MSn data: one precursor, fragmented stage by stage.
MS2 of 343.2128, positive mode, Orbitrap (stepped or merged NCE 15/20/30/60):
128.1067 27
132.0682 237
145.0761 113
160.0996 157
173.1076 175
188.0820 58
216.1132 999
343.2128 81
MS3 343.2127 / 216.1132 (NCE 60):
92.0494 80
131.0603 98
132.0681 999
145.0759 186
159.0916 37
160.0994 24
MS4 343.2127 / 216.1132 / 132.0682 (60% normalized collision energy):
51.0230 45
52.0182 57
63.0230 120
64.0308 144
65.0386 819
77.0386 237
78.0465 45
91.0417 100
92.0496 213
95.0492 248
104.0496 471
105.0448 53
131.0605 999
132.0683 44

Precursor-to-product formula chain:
C19H27N4O2+, minus C7H13NO gives C12H14N3O+, minus C4H6NO gives C8H8N2+
adduct	[M+H]+
formula	C19H26N4O2
smiles	CCn1c(CCNC(=O)N2CCC3(CCO3)CC2)nc2ccccc21
